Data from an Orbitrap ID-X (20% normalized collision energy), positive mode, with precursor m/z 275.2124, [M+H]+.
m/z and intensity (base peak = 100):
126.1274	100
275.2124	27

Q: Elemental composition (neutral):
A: C17H26N2O
Q: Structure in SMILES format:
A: CCCN1CCCCC1C(=O)Nc1c(C)cccc1C
Q: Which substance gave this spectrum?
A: Ropivacaine
